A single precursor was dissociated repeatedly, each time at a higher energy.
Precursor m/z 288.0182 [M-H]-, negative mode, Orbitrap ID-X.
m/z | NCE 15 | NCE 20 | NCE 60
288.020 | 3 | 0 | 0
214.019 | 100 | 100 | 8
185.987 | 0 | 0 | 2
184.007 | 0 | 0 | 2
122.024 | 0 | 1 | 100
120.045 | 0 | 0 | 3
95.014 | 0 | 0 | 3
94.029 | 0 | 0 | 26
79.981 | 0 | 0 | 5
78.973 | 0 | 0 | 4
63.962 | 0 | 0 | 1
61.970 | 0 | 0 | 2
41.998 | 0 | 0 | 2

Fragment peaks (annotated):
214.019 C8H8NO4S-
What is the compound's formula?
C10H11NO7S
Predicted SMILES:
O=C(O)CONS(=O)(=O)c1ccc2c(c1)OCCO2
